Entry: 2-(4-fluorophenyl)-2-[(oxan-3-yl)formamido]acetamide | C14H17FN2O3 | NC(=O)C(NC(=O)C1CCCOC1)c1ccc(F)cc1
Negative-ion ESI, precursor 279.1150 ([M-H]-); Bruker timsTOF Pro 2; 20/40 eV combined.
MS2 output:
strong (>30%): 206.099 [C12H13FNO-] 236.109 [C13H15FNO2-]
medium (5-30%): 95.031 [C6H4F-] 279.120
weak (<5%): 150.037 [C8H5FNO-]
